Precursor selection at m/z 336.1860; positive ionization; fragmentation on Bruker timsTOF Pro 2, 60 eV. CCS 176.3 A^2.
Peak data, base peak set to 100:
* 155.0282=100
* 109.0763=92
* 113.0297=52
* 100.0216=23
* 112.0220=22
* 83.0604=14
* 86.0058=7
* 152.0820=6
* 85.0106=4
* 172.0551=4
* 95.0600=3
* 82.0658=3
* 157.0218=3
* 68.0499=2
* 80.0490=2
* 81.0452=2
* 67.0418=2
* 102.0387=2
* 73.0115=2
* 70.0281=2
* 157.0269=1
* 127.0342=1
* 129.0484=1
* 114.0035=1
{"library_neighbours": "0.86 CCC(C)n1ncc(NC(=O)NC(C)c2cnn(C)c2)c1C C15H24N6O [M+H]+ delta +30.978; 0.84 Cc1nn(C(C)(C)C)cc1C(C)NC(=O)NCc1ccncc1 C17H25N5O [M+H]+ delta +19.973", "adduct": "[M+H]+", "neutral_mass": "335.1780", "formula": "C16H25N5OS", "fragments": "155.0282 C6H7N2OS+; 113.0297 C5H7NS+; 109.0763 C6H9N2+", "smiles": "Cc1nn(C(C)(C)C)cc1C(C)NC(=O)NCc1scnc1C"}
